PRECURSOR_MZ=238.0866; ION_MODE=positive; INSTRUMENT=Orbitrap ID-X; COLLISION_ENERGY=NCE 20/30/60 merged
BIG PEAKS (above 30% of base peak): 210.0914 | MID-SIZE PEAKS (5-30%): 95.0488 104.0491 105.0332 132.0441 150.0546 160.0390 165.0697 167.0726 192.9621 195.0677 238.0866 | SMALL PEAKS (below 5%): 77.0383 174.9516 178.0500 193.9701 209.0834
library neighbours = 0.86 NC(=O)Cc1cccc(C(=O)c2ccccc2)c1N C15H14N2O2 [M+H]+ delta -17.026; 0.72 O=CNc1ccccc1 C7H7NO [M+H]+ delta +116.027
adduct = [M+H-H2O]+
candidate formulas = C7H15ClFN5O2 (+0.2 ppm), C6H15FN5O3P (+0.9 ppm), C15H13NO3 (+1.4 ppm), C10H16F3NOS (-2.3 ppm), C12H14FNO4 (-3.1 ppm); 11 CHNOPSFCl formulas within 5 ppm
formula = C15H13NO3
diagnostic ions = 105.0332 = benzoyl; 77.0383 = phenyl
rdbe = 10
class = Benzophenones
smiles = Nc1c(CC(=O)O)cccc1C(=O)c1ccccc1
name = Amfenac
